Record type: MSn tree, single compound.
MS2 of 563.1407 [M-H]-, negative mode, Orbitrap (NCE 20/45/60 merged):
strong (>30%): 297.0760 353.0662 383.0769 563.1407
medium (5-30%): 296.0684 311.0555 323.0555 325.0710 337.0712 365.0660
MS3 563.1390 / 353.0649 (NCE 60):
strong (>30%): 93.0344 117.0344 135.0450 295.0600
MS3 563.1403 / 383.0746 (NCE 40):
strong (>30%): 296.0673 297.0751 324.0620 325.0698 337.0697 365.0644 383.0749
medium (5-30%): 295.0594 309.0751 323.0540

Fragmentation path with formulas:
C26H27O14-, minus C7H14O7 gives C19H13O7-
C26H27O14-, minus C6H12O6 gives C20H15O8-
Molecular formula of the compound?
C26H28O14
Compound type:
Flavonoids / Flavonoid glycosides
Classification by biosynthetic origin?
Shikimates and Phenylpropanoids; Flavonoids
Enter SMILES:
O=c1cc(-c2ccc(O)cc2)oc2c(C3OC(CO)C(O)C(O)C3O)c(O)c(C3OCC(O)C(O)C3O)c(O)c12
Compound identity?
Vicenin-1
